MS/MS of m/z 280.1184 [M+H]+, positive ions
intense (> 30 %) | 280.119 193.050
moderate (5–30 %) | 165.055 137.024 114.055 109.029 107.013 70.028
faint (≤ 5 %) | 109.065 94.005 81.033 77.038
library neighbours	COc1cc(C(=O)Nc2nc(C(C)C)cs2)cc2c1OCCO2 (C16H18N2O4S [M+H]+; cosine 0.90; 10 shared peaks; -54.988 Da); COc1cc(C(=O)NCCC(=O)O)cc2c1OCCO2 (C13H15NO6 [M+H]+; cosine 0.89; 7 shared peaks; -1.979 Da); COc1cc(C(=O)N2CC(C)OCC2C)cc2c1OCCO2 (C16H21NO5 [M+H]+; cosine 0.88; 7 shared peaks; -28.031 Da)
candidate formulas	C14H17NO5 (+1.6 ppm), C7H14F5N5O (-2.6 ppm), C9H18ClN5O3 (+4.7 ppm), C8H18N5O4P (+5.3 ppm); 17 CHNOPSFCl formulas within 10 ppm
formula	C14H17NO5
smiles	C(=O)(c1cc(OC)c2c(c1)OCCO2)N1CCOCC1
instrument	Bruker timsTOF Pro 2
collision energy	stepped 20/40/60 eV
ccs	163.4
